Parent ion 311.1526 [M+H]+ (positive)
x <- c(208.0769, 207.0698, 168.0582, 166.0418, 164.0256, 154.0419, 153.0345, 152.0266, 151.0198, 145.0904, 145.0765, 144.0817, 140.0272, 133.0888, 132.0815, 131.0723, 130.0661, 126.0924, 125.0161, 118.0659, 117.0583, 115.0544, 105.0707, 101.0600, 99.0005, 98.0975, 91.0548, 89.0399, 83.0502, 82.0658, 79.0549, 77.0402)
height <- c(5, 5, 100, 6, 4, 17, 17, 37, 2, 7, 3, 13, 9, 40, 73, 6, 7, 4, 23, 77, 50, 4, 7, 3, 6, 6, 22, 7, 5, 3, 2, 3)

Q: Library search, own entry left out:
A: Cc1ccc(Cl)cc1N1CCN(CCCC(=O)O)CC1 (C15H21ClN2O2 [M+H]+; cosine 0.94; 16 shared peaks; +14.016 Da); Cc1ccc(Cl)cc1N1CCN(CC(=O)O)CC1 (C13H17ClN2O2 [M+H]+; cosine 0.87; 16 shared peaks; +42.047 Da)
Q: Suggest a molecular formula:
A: C16H23ClN2O2
Q: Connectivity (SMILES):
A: Cc1ccc(Cl)cc1N1CCN(CCCCC(=O)O)CC1
Q: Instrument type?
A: Bruker timsTOF Pro 2
Q: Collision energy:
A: 60 eV
Q: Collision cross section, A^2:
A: 177.5
